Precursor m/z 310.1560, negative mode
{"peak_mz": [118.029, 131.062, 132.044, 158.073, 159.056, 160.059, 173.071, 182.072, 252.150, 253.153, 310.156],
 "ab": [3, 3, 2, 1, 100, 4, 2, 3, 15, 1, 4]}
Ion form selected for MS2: [M-H]-. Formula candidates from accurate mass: C18H21N3O2 (-0.3 ppm), C10H26ClN7S (-8.4 ppm), C14H27ClFNO3 (-9.9 ppm); 26 CHNOPSFCl formulas within 10 ppm. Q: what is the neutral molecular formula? C18H21N3O2. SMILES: O=C(COc1cccc(-n2ccnc2)c1)NC(C1CC1)C1CC1. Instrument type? Bruker timsTOF Pro 2. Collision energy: stepped 20/40/60 eV. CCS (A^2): 177.2.
